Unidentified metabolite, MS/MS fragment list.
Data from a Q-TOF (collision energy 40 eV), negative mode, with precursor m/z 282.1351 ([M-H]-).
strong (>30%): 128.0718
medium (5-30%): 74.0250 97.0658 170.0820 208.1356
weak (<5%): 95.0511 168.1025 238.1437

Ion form [M-H]-; neutral M computed as 282.1351 + 1.0073 = 283.1424.
Within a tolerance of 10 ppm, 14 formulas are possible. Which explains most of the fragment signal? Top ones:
C14H21NO5 +1.4 ppm, 100%
C12H23F2NO2S +2.2 ppm, 96%
C8H22N5O4P +5.1 ppm, 100%
C12H18FN5O2 -7.3 ppm, 97%
Candidate C14H21NO5 preferred (+1.4 ppm, RDBE 5); candidates such as C8H22N5O4P achieve the same coverage only with more heteroatom kinds.
Which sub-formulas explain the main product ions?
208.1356 C12H18NO2-, loss of C2H2O3
170.0820 C8H12NO3-, loss of C6H8O2
128.0718 C6H10NO2-, loss of C8H10O3
97.0658 C6H9O-, loss of C8H11NO4
74.0250 C2H4NO2-, loss of C12H16O3
Assign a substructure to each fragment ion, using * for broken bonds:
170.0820 *N1CC2COCCC2(C(=O)O)C1
128.0718 *N(*)C(=O)COCC1CC1
The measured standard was (3aS,7aS)-2-[2-(cyclopropylmethoxy)acetyl]-octahydropyrano[3,4-c]pyrrole-7a-carboxylic acid (C14H21NO5), SMILES O=C(COCC1CC1)N1CC2COCCC2(C(=O)O)C1.
